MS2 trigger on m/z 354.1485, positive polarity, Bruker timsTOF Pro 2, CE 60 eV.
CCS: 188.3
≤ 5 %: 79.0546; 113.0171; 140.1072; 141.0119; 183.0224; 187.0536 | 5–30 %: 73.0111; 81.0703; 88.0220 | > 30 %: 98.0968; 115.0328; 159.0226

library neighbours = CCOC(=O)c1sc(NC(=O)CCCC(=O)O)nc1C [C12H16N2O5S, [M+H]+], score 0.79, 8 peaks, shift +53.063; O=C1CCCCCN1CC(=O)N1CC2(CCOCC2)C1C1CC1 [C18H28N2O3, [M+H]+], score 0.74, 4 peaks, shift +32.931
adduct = [M+H]+
neutral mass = 353.1409
candidate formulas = C16H23N3O4S (+0.8 ppm), C13H24FN3O5S (-2.4 ppm), C19H19F4NO (+2.7 ppm), C17H16FN7O (+3.4 ppm), C15H28ClNO4S (-4.3 ppm); 63 CHNOPSFCl formulas within 10 ppm
formula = C16H23N3O4S
smiles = CCOC(=O)c1sc(NC(=O)C(NC(C)=O)C2CCCC2)nc1C
